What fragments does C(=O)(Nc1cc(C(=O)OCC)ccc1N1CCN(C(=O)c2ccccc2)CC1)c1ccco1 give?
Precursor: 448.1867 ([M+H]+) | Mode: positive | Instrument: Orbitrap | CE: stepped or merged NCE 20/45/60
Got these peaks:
ABUNDANT, over 30% at m/z 105.0333 [C7H5O+]	448.1864 [C25H26N3O5+].
LESS ABUNDANT, 5 to 30% at m/z 95.0126 [C5H3O2+]	95.0488	148.0755 [C9H10NO+]	174.0914 [C11H12NO+].
LOW ABUNDANCE, up to 5% at m/z 77.0383 [C6H5+]	326.1502 [C18H20N3O3+]	402.1448 [C23H20N3O4+].
